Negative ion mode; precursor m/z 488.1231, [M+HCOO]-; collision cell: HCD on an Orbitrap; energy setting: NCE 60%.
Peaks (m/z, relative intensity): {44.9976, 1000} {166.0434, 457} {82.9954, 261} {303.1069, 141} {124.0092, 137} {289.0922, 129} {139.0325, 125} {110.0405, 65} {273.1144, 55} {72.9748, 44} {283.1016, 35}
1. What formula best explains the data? C21H22FN5OS2
2. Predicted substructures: amide; aniline nitrogen; thioether; benzene ring; piperazine; thiophene; pyrimidine
3. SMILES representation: O=C(CSc1cc(N2CCN(c3ccccc3F)CC2)ncn1)NCc1cccs1
